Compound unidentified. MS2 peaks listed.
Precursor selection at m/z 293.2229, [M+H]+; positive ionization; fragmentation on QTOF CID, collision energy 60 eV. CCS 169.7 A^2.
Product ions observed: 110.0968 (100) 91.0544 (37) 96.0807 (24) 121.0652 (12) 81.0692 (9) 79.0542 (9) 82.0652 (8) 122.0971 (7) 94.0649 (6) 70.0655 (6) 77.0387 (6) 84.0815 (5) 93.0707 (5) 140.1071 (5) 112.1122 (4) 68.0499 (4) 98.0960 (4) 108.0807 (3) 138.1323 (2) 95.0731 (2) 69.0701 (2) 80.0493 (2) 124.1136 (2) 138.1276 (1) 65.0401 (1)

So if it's [M+H]+, the molecule itself is 293.2229 - 1.0073 = 292.2156 Da.
Q: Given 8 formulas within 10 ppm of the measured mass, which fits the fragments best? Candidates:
C10H28N8S -0.5 ppm, 66%
C17H28N2O2 +1.9 ppm, 99%
C10H25FN8O +7.1 ppm, 66%
Looks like C17H28N2O2 is the answer: fragments fit, +1.9 ppm, RDBE 5.
Formulas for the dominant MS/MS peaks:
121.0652 C8H9O+, loss of C9H20N2O
110.0968 C7H12N+, loss of C10H17NO2
96.0807 C6H10N+, loss of C11H19NO2
91.0544 C7H7+, loss of C10H22N2O2
82.0652 C5H8N+, loss of C12H21NO2
81.0692 C6H9+, loss of C11H20N2O2
79.0542 C6H7+, loss of C11H22N2O2
Substructure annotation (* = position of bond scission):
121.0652 *COc1ccccc1C
91.0544 *c1ccccc1C
79.0542 *c1ccccc1*
Here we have 4-(2-aminoethyl)-1-[3-(2-methylphenoxy)propyl]piperidin-4-ol, C17H28N2O2, whose SMILES is Cc1ccccc1OCCCN1CCC(O)(CCN)CC1.
